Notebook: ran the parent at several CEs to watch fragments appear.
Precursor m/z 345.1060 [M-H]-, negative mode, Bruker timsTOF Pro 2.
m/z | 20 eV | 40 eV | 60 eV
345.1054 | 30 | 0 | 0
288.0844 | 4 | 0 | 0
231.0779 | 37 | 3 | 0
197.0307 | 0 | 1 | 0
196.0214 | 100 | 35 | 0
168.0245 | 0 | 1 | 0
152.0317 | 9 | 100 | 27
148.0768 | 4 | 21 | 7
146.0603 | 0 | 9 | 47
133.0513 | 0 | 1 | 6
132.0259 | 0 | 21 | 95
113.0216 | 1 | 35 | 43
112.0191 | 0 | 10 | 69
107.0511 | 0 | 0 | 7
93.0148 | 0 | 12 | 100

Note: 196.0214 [C9H4F2NO2-] is the top peak at low CE, replaced by 93.0148 [C6H2F-] once the energy is high.
1. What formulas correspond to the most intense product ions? 231.0779 C12H11N2O3-; 196.0214 C9H4F2NO2-; 152.0317 C8H4F2N-; 148.0768 C9H10NO-; 146.0603 C9H8NO-; 112.0191 C8H2N-; 93.0148 C6H2F-
2. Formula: C18H16F2N2O3
3. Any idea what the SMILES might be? CN(C(=O)CNC(=O)c1cc(F)cc(F)c1)c1ccc2c(c1)CCO2
4. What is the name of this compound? 2-[(3,5-difluorophenyl)formamido]-N-(2,3-dihydro-1-benzofuran-5-yl)-N-methylacetamide
